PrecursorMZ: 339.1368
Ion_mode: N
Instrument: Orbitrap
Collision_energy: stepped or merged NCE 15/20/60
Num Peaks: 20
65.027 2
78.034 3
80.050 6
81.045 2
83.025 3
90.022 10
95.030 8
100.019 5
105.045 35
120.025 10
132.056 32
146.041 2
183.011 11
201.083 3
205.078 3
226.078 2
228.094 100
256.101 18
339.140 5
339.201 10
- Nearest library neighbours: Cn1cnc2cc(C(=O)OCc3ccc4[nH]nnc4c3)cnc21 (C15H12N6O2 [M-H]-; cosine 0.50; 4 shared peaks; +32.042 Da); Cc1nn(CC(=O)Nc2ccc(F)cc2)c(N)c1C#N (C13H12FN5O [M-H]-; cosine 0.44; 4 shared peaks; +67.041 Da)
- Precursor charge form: [M-H]-
- Formula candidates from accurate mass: C17H25O5P (+0.3 ppm), C17H17FN6O (-2.1 ppm), C12H26ClN4O3P (+2.9 ppm), C14H26F2N2OS2 (-4.1 ppm); 30 CHNOPSFCl formulas within 5 ppm
- From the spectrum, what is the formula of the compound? C17H17FN6O
- m/z 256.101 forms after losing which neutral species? C4H5NO
- Annotated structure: C(=O)(NC1CC1)C(c1ccc(F)cc1)n1cc(-c2cnn(C)c2)nn1
